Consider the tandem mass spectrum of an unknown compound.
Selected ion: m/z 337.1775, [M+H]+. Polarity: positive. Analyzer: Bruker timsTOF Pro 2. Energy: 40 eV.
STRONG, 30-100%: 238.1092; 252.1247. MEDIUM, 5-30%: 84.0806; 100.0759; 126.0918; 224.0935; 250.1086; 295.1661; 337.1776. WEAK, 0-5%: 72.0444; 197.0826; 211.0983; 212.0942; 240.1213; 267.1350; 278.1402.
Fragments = 295.1661 C16H19N6+; 252.1247 C14H14N5+; 250.1086 C14H12N5+; 238.1092 C13H12N5+; 224.0935 C12H10N5+; 126.0918 C7H12NO+; 100.0759 C5H10NO+; 84.0806 C5H10N+
Formula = C18H20N6O
Rdbe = 12
Smiles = C1CN(c2ncnc3c2cnn3-c2ccccc2)CCCN1C(C)=O
